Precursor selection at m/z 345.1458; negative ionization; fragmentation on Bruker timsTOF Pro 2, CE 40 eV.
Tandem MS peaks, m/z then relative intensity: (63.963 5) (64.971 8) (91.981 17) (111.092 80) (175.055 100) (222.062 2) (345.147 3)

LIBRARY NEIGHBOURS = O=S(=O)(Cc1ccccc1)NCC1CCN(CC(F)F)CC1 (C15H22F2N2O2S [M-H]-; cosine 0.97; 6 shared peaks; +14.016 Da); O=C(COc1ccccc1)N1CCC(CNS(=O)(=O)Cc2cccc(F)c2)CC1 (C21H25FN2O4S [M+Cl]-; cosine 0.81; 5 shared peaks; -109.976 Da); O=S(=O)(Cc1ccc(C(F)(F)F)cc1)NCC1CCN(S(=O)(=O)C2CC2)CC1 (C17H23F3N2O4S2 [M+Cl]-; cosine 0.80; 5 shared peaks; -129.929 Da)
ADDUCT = [M-H]-
CANDIDATE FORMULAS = C10H24ClFN6O4 (-0.2 ppm), C16H24F2N2O2S (+1.2 ppm), C20H24FO2P (+9.5 ppm); 68 CHNOPSFCl formulas within 10 ppm
FORMULA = C16H24F2N2O2S
GROUPS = tertiary amine; sulfonamide; benzene ring; piperidine
SMILES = C(c1cccc(C)c1)S(=O)(=O)NCC1CCN(CC(F)F)CC1
NAME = N-{[1-(2,2-difluoroethyl)piperidin-4-yl]methyl}-1-(3-methylphenyl)methanesulfonamide
